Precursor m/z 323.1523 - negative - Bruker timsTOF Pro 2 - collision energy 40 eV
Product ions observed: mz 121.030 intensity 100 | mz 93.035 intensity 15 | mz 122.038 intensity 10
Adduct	[M-H]-
Formula	C18H20N4O2
Name	2-methoxy-5-({[1-phenyl-2-(1H-1,2,4-triazol-1-yl)ethyl]amino}methyl)phenol
Smiles	COc1ccc(CNC(Cn2cncn2)c2ccccc2)cc1O
